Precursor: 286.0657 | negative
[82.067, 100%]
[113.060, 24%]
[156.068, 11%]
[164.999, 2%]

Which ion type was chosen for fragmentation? [M-H]-. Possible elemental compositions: C6H15ClFN7OS (-0.6 ppm), C13H15ClFNO3 (+1.8 ppm), C11H11F2N3O4 (+4.2 ppm), C6H18ClN7S2 (-8.3 ppm), C7H18N3O5PS (+8.7 ppm); 41 CHNOPSFCl formulas within 10 ppm. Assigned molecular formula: C13H15ClFNO3. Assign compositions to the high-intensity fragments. 156.068 C7H10NO3-, 113.060 C6H9O2-, 82.067 C5H8N-. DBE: 6. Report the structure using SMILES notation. CC(C)CC(NC(=O)c1c(F)cccc1Cl)C(=O)O. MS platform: Bruker timsTOF Pro 2. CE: 40 eV. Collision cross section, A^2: 166.7.
